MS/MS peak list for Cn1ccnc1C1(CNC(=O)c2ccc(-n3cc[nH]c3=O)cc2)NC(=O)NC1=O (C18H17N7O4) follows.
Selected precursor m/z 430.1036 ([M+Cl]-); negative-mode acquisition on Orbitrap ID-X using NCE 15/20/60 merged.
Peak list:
Mass	Abund
41.9980	162
164.0344	24
179.0567	1000
214.0611	31
384.0584	48
394.1269	497
